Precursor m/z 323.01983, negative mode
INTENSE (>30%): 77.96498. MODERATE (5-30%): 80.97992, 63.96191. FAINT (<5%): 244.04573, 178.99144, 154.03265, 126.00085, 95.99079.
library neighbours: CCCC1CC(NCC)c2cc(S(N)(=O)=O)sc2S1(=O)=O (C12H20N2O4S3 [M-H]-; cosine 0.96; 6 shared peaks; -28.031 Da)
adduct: [M-H]-
formula: C10H16N2O4S3
class: Thiophenes / 2,3,5-trisubstituted thiophenes
name: dorzolamide
smiles: C1C(NCC)c2cc(S(N)(=O)=O)sc2S(=O)(=O)C1C
instrument: Orbitrap ID-X
collision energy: NCE 60%
